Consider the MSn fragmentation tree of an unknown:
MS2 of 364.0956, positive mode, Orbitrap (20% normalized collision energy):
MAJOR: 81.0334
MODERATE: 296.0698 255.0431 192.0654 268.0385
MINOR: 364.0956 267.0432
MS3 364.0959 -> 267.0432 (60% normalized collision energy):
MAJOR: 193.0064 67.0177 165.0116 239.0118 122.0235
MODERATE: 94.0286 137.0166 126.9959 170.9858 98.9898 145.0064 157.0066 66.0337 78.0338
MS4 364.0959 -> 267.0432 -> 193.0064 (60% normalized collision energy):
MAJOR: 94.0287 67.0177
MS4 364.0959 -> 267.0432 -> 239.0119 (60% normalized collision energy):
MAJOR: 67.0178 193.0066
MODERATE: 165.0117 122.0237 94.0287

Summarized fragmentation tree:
C16H18N3O5S+ -(C5H7NO)-> C11H11N2O4S+ -(C3H6O2)-> C8H5N2O2S+
C16H18N3O5S+ -(C5H7NO)-> C11H11N2O4S+ -(C2H4)-> C9H7N2O4S+
1. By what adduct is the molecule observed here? [M+H]+
2. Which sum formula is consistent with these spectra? C16H17N3O5S
3. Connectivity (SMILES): CCOC(=O)c1csc(NC(=O)C2CC(=O)N(Cc3ccco3)C2)n1
